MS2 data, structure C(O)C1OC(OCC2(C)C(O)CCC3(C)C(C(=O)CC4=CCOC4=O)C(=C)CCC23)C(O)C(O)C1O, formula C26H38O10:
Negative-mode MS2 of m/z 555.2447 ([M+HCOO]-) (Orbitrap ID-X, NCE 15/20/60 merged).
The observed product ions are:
mz: 509.2370, int: 100 (C26H37O10-)
mz: 347.1834, int: 10
mz: 303.1945, int: 15 (C19H27O3-)
mz: 255.1742, int: 9 (C18H23O-)
mz: 161.0449, int: 12 (C6H9O5-)
mz: 113.0240, int: 8 (C5H5O3-)
mz: 101.0240, int: 20 (C4H5O3-)
mz: 85.0291, int: 24 (C4H5O2-)
mz: 83.0135, int: 9 (C4H3O2-)
mz: 73.0291, int: 12 (C3H5O2-)
mz: 71.0134, int: 35 (C3H3O2-)
mz: 59.0134, int: 52 (C2H3O2-)
